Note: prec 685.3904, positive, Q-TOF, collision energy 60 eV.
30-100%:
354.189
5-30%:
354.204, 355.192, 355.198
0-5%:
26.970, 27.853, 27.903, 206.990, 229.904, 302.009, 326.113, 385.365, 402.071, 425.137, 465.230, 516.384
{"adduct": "[2M+Na]+", "formula": "C17H25N5O2", "fragments": "354.189 C17H25N5NaO2+", "smiles": "CCn1cc(C2CCN(c3cc(OC)nc(COC)n3)CC2)cn1"}
